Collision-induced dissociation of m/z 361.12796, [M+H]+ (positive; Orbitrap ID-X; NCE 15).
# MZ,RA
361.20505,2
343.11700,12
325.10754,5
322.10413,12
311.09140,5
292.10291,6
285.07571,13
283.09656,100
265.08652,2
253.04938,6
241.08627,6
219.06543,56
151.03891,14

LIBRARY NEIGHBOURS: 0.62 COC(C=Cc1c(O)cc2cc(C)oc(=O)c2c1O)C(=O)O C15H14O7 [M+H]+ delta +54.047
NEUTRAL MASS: 360.1209
CANDIDATE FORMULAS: C19H20O7 (-0.6 ppm), C15H17ClN8O (-1.9 ppm), C13H29O5PS2 (+3.6 ppm), C11H18FN8O3P (-4.6 ppm); 52 CHNOPSFCl formulas within 5 ppm
FORMULA: C19H20O7
FRAGMENTS: 283.09656 C17H15O4+; 219.06543 C12H11O4+; 151.03891 C8H7O3+
SMILES: COC(=O)C1C(CC(C)=O)C=CC(O)C12Oc1cc(C)cc(O)c1C2=O
